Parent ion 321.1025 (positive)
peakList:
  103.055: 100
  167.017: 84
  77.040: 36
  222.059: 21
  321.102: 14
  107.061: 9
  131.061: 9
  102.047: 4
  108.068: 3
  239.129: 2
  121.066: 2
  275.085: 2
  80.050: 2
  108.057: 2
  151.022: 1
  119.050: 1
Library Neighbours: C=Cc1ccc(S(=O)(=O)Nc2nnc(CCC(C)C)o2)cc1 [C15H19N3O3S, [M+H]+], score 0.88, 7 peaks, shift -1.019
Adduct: [M+H]+
Formula: C14H16N4O3S
Fragments: 222.059 C11H12NO2S+, 167.017 C8H7O2S+, 107.061 C6H7N2+, 103.055 C8H7+, 77.040 C6H5+
Groups: alcohol; sulfonamide; benzene ring
Smiles: C=Cc1ccc(S(=O)(=O)N2CC(n3cc(CO)nn3)C2)cc1
Instrument: Bruker timsTOF Pro 2
Collision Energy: stepped 20/40/60 eV
